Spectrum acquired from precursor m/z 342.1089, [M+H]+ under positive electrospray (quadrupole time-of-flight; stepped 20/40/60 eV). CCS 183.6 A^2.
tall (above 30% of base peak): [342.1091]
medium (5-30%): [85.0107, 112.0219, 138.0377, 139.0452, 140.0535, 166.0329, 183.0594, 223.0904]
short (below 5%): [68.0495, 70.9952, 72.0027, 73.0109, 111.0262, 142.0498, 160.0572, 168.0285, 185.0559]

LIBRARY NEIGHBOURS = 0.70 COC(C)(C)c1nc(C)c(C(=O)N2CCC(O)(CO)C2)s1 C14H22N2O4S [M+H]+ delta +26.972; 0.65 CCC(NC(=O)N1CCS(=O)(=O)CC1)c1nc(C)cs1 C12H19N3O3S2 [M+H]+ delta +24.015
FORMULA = C15H17F2N3O2S
SMILES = Cc1nc(C2CC2)sc1C(=O)NC(C)(C)c1cc(C(F)F)on1
